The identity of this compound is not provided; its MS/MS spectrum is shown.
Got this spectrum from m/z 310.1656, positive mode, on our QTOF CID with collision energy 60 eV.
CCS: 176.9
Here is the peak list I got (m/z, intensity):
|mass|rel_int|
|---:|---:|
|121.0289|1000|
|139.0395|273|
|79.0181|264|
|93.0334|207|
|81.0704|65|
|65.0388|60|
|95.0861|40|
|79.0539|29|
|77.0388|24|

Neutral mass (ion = [M+H]+): 310.1656 - 1.0073 = 309.1583 Da.
Searched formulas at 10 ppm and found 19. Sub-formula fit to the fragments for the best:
C17H19N5O -2.1 ppm, 86%
C16H23NO5 +2.3 ppm, 100%
C14H20FN5O2 -5.8 ppm, 100%
C15H24N3O2P -7.4 ppm, 100%
Candidate C16H23NO5 preferred (+2.3 ppm, RDBE 6); candidates such as C14H20FN5O2 achieve the same coverage only with more heteroatom kinds.
Top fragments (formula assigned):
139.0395 C7H7O3+, loss of C9H17NO2
121.0289 C7H5O2+, loss of C9H19NO3
95.0861 C7H11+, loss of C9H13NO5
93.0334 C6H5O+, loss of C10H19NO4
81.0704 C6H9+, loss of C10H15NO5
79.0181 C5H3O+, loss of C11H21NO4
65.0388 C5H5+, loss of C11H19NO5
Bond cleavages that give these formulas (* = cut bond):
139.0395 *Cc1cc(C(=O)O)c(C)o1
121.0289 *Cc1cc(C(*)=O)c(C)o1
93.0334 *Cc1cc(*)c(C)o1
79.0181 *c1cc(*)c(C)o1
Our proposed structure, Cc1oc(CN(C)C(=O)CCC2CCC(C)O2)cc1C(=O)O, matches the formula C16H23NO5.
